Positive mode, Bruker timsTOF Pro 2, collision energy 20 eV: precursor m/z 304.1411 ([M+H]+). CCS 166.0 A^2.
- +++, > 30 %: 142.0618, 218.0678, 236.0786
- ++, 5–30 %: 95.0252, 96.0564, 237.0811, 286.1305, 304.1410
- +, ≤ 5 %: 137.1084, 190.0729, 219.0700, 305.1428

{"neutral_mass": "303.1331", "fragments": "236.0786 C9H10N5O3+; 218.0678 C9H8N5O2+; 142.0618 C5H8N3O2+", "formula": "C14H17N5O3", "smiles": "O=C(O)Cn1ccc(NC(=O)c2ccnn2CC2CCC2)n1"}
